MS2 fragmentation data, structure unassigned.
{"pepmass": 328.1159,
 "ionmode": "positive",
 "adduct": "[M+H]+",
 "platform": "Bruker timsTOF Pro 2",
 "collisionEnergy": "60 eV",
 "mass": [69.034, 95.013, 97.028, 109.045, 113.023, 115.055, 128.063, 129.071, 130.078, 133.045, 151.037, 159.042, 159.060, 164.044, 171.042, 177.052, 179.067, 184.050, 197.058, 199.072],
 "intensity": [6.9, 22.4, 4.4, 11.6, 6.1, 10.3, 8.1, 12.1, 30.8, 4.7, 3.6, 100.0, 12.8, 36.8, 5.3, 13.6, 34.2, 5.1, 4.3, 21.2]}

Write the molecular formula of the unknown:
C16H16F3NO3
Structure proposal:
O=C(O)C1(C(=O)N2CCC(c3cccc(C(F)(F)F)c3)C2)CC1
Record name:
1-{3-[3-(trifluoromethyl)phenyl]pyrrolidine-1-carbonyl}cyclopropane-1-carboxylic acid
